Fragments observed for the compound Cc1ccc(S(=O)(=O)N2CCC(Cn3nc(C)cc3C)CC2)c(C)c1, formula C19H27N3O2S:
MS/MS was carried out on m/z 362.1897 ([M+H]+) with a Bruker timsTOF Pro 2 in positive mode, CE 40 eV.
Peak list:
peaks = [(77.039, 0.03, "C6H5+"), (79.055, 0.05, "C6H7+"), (96.081, 0.03, "C6H10N+"), (98.097, 0.03, "C6H12N+"), (103.054, 0.04, "C8H7+"), (105.070, 1.00, "C8H9+"), (109.076, 0.03, "C6H9N2+"), (133.077, 0.03, "C8H9N2+"), (169.033, 0.29, "C8H9O2S+"), (266.122, 0.31, "C14H20NO2S+")]
CCS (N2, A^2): 182.2
